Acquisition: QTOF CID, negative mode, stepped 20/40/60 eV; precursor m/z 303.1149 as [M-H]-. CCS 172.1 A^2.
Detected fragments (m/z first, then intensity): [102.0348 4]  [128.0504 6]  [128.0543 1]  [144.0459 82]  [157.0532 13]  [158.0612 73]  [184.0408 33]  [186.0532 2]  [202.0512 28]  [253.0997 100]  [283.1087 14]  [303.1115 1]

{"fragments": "184.0408 C11H6NO2-; 158.0612 C10H8NO-; 144.0459 C9H6NO-", "formula": "C16H17FN2O3", "rdbe": "9", "name": "1-{2-[(2S,4S)-4-fluoro-2-(hydroxymethyl)pyrrolidin-1-yl]-2-oxoethyl}-1,4-dihydroquinolin-4-one", "smiles": "c12ccccc1n(CC(=O)N1CC(F)CC1CO)ccc2=O"}
